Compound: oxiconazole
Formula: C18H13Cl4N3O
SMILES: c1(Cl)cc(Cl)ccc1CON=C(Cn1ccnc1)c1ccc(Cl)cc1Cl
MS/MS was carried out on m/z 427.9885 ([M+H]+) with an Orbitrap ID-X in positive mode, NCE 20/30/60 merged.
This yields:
Big peaks, >30%: [81.0446 82.0523]
Mid-size peaks, 5-30%: [158.9761 234.0426 269.0113 427.9881]
Small peaks, <5%: [54.0338 69.0445]
